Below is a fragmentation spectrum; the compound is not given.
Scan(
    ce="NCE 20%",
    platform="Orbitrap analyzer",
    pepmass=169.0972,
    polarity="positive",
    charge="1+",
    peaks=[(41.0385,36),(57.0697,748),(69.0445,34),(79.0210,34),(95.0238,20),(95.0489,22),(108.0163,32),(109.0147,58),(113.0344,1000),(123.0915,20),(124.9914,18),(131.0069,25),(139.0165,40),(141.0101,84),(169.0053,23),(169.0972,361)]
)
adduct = [M+H]+
precursor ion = C8H13N2O2+
neutral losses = C4H8 (butene) to 113.0344
diagnostic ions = 57.0697 = butyl cation
formula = C8H12N2O2
rdbe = 4
smiles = c1(C(=O)O)cnn(CC(C)C)c1
